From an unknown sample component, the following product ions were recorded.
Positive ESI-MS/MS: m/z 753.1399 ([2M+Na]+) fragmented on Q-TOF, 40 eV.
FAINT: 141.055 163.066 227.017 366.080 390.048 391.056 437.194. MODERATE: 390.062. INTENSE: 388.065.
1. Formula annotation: C17H19NO4S2
2. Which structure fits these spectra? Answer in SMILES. s1c(C(C)(C)C)ccc1S(=O)(=O)N1c2ccccc2CC1C(=O)O
